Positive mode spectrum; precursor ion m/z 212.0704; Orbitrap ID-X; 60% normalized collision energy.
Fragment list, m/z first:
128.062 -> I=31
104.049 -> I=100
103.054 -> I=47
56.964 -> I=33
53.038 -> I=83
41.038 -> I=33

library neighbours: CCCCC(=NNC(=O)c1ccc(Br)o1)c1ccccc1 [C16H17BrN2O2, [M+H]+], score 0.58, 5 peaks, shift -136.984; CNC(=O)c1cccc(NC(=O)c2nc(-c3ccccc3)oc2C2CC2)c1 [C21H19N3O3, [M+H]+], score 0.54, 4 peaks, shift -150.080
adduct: [M+H-H2O]+
formula: C13H11NO3
fragments: 41.038 C3H5+
rdbe: 9
name: 5-CYCLOPROPYL-2-PHENYL-1,3-OXAZOLE-4-CARBOXYLIC ACID
smiles: O=C(O)c1nc(-c2ccccc2)oc1C1CC1
